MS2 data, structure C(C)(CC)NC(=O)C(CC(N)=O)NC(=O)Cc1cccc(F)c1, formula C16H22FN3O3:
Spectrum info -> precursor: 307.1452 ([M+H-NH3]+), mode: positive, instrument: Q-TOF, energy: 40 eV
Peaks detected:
80.0132:90[C4H2NO+] 87.0562:77[C3H7N2O+] 97.0408:65 98.0231:85[C4H4NO2+] 105.0701:454 105.0780:62 109.0449:999[C7H6F+] 115.0506:120[C4H7N2O2+] 129.1025:192[C6H13N2O+] 129.1078:106 190.1236:362 191.1283:269
CCS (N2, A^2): 175.6
